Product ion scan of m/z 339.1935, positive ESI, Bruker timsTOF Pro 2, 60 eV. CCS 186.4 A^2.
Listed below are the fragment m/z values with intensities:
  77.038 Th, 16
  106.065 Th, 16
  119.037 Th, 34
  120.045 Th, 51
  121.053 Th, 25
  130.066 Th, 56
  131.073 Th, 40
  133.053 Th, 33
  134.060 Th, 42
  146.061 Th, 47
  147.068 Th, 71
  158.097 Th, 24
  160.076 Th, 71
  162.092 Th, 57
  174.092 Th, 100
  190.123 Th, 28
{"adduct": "[M+H]+", "formula": "C18H22N6O", "smiles": "COc1ccccc1N1CCCC(Nc2ccc3nnc(C)n3n2)C1"}
